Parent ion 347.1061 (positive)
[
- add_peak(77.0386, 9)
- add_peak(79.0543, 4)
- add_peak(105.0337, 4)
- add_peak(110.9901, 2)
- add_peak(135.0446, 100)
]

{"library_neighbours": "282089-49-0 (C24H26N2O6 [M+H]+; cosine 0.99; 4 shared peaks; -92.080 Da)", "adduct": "[M+H]+", "candidate_formulas": "C17H18N2O4S (+0.3 ppm), C10H15FN8O3S (+4.7 ppm), C16H23ClO4S (-5.0 ppm), C19H16F2O4 (-8.2 ppm); 92 CHNOPSFCl formulas within 10 ppm", "formula": "C17H18N2O4S", "fragments": "135.0446 C8H7O2+; 105.0337 C7H5O+; 79.0543 C6H7+; 77.0386 C6H5+", "groups": "amide, benzene ring, thiophene", "smiles": "CN(Cc1ccc2c(c1)OCO2)C(=O)CCNC(=O)c1cccs1", "instrument": "Bruker timsTOF Pro 2", "collision_energy": "stepped 20/40/60 eV", "ccs": "183.4"}
